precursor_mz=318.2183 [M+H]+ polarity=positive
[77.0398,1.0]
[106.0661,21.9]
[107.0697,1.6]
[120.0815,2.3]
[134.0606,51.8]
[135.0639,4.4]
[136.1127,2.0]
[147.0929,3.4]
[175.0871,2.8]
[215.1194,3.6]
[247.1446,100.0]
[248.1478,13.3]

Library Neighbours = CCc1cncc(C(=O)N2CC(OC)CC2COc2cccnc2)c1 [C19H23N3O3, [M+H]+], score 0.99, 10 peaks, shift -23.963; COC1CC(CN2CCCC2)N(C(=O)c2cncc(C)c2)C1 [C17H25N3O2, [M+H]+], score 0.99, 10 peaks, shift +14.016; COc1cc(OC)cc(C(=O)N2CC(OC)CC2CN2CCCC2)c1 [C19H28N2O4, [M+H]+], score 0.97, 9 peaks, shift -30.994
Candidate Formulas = C18H27N3O2 (+2.2 ppm), C8H25F2N9O2 (+3.5 ppm), C15H28F5N (-10.0 ppm); 13 CHNOPSFCl formulas within 10 ppm
Formula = C18H27N3O2
Smiles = CCc1cncc(C(=O)N2CC(OC)CC2CN2CCCC2)c1
Instrument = Bruker timsTOF Pro 2
Collision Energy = 40 eV
Ccs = 181.9
